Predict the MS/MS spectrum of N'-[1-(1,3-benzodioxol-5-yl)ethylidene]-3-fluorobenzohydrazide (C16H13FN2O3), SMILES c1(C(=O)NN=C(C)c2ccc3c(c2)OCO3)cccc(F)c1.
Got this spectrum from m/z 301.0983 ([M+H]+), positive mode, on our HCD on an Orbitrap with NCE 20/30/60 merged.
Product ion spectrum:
(65.0382, 43)  (109.0281, 3)  (121.0282, 10)  (123.0239, 2)  (139.0388, 9)  (149.0344, 20)  (162.0549, 100)  (179.0615, 2)  (301.0983, 38)
